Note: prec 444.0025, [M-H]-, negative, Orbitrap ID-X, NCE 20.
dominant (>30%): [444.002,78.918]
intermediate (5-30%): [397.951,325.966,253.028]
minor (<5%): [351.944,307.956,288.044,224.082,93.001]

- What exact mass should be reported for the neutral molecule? 445.0096
- From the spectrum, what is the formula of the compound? C19H16BrN3O3S
- What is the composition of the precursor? C19H15BrN3O3S-
- Assign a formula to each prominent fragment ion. 288.044 C13H10N3O3S-
- Which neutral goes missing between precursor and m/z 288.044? C6H5Br
- Structure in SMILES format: CCS(=O)(=O)c1ccc(-c2ccc(NC(=O)c3ccccc3Br)cc2)nn1
